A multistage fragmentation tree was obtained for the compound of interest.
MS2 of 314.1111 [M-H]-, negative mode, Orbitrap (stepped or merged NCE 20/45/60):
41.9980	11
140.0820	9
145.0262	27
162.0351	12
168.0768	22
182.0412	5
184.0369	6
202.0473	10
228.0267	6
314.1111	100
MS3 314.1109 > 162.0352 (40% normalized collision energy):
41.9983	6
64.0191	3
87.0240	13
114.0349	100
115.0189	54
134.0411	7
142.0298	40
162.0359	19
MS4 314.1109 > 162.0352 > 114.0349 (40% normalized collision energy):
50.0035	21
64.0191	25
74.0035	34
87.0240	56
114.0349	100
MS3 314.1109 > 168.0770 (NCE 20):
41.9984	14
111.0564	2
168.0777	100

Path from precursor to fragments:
C14H15F3N3O2- -(C7H5F3)-> C7H10N3O2-
FORMULA: C14H16F3N3O2
SMILES: O=C(CNC(=O)c1cccc(C(F)(F)F)c1)NC1CCNC1
